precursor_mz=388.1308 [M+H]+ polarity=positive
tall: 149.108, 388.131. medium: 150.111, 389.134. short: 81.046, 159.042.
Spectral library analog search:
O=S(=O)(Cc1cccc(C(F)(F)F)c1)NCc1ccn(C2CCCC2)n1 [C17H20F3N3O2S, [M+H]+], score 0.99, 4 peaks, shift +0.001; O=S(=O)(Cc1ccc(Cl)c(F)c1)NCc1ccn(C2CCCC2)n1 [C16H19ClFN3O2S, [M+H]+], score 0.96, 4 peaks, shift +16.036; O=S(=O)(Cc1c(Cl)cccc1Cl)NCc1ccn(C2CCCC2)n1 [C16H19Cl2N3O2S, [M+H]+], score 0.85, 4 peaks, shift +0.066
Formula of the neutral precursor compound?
C17H20F3N3O2S
Which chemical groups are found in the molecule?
sulfonamide, benzene ring, pyrazole, trifluoromethyl
Best-matching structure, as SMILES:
O=S(=O)(Cc1ccccc1C(F)(F)F)NCc1ccn(C2CCCC2)n1
Which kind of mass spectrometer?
Bruker timsTOF Pro 2
Energy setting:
20 eV
Collision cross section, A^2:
183.5
